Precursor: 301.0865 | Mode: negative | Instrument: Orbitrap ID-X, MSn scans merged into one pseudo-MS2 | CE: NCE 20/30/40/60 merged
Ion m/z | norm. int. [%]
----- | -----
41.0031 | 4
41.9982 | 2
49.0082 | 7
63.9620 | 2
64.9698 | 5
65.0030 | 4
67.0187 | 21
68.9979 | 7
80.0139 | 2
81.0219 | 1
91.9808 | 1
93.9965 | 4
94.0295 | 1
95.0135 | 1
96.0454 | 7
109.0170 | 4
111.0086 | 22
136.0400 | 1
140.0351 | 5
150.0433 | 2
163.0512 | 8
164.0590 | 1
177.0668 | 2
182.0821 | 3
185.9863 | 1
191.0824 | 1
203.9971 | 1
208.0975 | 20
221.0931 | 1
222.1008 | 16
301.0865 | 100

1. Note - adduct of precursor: [M-H]-
2. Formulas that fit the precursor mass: C7H17Cl2FN8 (+0.2 ppm), C12H18N2O5S (+0.4 ppm), C15H15ClN4O (+1.1 ppm); 28 CHNOPSFCl formulas within 5 ppm
3. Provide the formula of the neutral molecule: C12H18N2O5S
4. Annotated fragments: 208.0975 C11H14NO3-, 67.0187 C4H3O-, 49.0082 C4H-
5. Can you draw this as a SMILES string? CCC1COCCN1C(=O)c1coc(S(=O)(=O)NC)c1
